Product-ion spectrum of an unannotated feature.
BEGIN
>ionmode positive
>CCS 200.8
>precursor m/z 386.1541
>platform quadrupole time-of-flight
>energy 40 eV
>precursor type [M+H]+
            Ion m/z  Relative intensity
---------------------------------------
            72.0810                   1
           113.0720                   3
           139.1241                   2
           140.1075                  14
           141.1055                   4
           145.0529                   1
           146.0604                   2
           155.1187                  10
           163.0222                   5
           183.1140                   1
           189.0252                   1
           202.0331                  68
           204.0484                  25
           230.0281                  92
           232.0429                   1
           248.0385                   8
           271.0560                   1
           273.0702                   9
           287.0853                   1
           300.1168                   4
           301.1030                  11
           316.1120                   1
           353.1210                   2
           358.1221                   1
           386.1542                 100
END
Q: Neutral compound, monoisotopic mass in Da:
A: 385.1460
Q: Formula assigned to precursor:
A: C20H24N3O3S+
Q: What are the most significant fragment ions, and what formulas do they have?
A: 230.0281 C12H8NO2S+, 204.0484 C11H10NOS+, 202.0331 C11H8NOS+
Q: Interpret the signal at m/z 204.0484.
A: C11H10NOS+
Q: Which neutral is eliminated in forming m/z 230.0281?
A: C8H16N2O
Q: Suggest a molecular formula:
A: C20H23N3O3S
Q: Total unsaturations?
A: 11
Q: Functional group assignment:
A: amide, lactam, benzene ring, piperazine, thiazole
Q: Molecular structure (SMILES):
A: CCN1CCN(C(=O)c2cnc(-c3ccc4c(c3)CCO4)s2)C(C)(C)C1=O
